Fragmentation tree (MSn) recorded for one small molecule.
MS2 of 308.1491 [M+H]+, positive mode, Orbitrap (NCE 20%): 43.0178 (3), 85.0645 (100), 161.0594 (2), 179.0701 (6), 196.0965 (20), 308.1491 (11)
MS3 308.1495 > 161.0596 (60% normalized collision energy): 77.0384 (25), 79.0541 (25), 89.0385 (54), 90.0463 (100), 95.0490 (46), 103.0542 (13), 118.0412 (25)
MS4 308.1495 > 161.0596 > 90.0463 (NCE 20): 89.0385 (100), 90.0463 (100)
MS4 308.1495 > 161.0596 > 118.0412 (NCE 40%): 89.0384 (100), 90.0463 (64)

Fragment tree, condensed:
C16H22NO5+ -(C6H13NO3)-> C10H9O2+ -(C3H3O2)-> C7H6+
C16H22NO5+ -(C6H13NO3)-> C10H9O2+ -(C2H3O)-> C8H6O+
{"formula": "C16H21NO5", "name": "3-methoxy-4-{2-[(2-methyloxolan-2-yl)formamido]ethyl}benzoic acid", "smiles": "COc1cc(C(=O)O)ccc1CCNC(=O)C1(C)CCCO1"}
